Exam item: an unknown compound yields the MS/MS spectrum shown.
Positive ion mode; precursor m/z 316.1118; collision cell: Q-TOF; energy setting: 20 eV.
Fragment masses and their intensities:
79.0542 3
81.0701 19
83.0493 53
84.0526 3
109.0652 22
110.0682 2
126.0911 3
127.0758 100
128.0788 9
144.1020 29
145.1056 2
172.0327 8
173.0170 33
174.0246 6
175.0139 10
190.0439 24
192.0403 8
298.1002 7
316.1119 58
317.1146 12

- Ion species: [M+H]+
- What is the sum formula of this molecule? C15H19ClFNO3
- Which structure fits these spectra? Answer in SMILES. O=C(CCC1CCOC1)NC(CO)c1ccc(Cl)c(F)c1
- Can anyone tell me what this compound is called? N-[1-(4-chloro-3-fluorophenyl)-2-hydroxyethyl]-3-(oxolan-3-yl)propanamide
